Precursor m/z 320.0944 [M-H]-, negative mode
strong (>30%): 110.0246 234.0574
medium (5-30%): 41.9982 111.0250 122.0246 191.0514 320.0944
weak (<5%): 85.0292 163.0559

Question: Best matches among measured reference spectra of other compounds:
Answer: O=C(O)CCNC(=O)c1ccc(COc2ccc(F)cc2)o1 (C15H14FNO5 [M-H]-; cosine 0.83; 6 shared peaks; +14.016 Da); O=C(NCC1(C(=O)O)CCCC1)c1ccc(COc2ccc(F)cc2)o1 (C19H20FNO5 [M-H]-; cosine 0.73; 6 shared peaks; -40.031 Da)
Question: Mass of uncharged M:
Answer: 321.1013
Question: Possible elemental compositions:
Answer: C9H22ClFN3O4P (-1.2 ppm), C16H16FNO5 (+1.3 ppm), C17H20FNS2 (-1.4 ppm), C10H20N5O3PS (-2.4 ppm), C12H15N7O2S (+2.7 ppm); 28 CHNOPSFCl formulas within 5 ppm
Question: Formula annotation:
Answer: C16H16FNO5
Question: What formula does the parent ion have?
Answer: C16H15FNO5-
Question: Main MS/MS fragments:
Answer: 234.0574 C12H9FNO3-, 191.0514 C11H8FO2-, 122.0246 C6H4NO2-, 111.0250 C6H4FO-, 110.0246 C5H4NO2-, 85.0292 C4H5O2-, 41.9982 CNO-
Question: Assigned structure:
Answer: CC(CC(=O)O)NC(=O)c1ccc(COc2ccc(F)cc2)o1
Question: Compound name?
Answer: 3-({5-[(4-fluorophenoxy)methyl]furan-2-yl}formamido)butanoic acid
Question: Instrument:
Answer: Orbitrap ID-X
Question: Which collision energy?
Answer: NCE 30
